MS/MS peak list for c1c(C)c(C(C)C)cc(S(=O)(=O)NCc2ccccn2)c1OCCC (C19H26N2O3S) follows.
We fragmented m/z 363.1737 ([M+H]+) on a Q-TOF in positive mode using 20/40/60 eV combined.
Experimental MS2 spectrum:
363.175 999
197.064 347
182.041 143
171.023 797
149.097 91
121.066 123
120.094 103
109.074 139
107.061 82
105.071 161
92.050 304
91.055 71
CCS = 193.5
